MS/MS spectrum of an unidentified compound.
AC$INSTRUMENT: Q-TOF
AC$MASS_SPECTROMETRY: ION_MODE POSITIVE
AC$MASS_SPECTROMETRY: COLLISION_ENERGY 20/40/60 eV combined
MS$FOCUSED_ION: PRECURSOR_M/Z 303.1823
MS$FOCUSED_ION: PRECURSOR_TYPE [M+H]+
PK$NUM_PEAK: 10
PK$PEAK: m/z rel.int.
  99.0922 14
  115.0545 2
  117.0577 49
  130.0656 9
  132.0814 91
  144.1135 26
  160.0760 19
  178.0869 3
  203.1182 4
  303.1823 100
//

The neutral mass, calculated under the [M+H]+ assumption, is 303.1823 - 1.0073 = 302.1750 Da.
At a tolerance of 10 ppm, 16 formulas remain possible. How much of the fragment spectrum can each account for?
C9H22N10S +0.2 ppm, 72%
C16H22N4O2 +2.5 ppm, 100%
C9H19FN10O +7.6 ppm, 93%
C11H20F2N8 -9.5 ppm, 71%
C16H22N4O2 explains the most fragment signal, so it is taken as the formula (+2.5 ppm, 8 rings plus double bonds).
Peak-by-peak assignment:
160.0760 C10H10NO+, loss of C6H13N3O
144.1135 C6H14N3O+, loss of C10H9NO
132.0814 C9H10N+, loss of C7H13N3O2
117.0577 C8H7N+, loss of C8H16N3O2
99.0922 C5H11N2+, loss of C11H12N2O2
Top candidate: 2-[4-(5,6,7,8-tetrahydroquinoline-8-carbonyl)piperazin-1-yl]acetamide, C16H22N4O2, SMILES C1(C(=O)N2CCN(CC(N)=O)CC2)CCCc2cccnc21
Record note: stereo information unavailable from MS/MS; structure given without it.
